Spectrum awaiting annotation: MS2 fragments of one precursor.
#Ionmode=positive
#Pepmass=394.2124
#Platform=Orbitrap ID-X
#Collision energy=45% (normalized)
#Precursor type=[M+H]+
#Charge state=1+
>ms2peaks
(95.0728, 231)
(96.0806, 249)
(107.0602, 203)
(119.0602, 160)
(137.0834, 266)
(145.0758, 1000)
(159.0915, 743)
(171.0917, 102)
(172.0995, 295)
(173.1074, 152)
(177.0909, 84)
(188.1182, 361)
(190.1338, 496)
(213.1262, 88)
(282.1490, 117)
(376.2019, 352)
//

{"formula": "C23H27N3O3", "smiles": "CC1(C)Cc2cccc(OCC(=O)N3CCC4CN(c5ccccn5)CC43)c2O1"}
